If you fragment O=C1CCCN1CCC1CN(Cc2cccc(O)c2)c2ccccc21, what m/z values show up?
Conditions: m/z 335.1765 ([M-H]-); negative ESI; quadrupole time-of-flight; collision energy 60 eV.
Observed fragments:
106.0426: 1.000 C7H6O-
116.0502: 0.084 C8H6N-
222.0933: 0.061 C15H12NO-
